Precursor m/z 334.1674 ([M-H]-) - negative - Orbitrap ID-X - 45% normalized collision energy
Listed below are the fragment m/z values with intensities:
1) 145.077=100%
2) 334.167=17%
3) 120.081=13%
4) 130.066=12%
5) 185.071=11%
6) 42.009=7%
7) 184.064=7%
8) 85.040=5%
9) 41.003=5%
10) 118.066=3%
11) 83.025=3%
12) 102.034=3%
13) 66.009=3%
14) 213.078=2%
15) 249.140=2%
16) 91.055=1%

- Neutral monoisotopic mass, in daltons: 335.1746
- Formula, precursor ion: C19H20N5O-
- Note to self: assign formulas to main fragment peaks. 130.066 C9H8N-, 120.081 C8H10N-, 118.066 C8H8N-, 41.003 C2HO-
- Give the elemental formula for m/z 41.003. C2HO-
- The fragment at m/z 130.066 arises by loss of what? C10H12N4O
- Formula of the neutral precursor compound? C19H21N5O
- Compute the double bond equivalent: 12
- Groups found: amide, aniline nitrogen, benzene ring
- Canonical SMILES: Cc1ccc(Nc2n[nH]nc2C(=O)N(C)Cc2ccccc2)cc1C
